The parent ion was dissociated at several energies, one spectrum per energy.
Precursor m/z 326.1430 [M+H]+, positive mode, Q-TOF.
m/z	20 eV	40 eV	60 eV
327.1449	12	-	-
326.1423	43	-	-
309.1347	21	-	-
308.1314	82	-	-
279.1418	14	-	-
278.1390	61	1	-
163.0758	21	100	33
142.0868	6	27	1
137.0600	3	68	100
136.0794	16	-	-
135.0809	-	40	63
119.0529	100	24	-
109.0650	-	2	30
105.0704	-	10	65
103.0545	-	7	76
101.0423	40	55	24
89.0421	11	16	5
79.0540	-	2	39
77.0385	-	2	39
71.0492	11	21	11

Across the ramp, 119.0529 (C5H11OS+) is the base peak at the low end and 137.0600 (C8H9O2+) at the high end.
{"fragments": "308.1314 C16H22NO3S+, 278.1390 C15H20NO4+, 163.0758 C10H11O2+, 142.0868 C7H12NO2+, 137.0600 C8H9O2+, 136.0794 C5H14NOS+, 135.0809 C9H11O+, 119.0529 C5H11OS+", "formula": "C16H23NO4S", "smiles": "C1(C(=O)NC(CCO)CSC)COc2cc(OC)ccc2C1"}
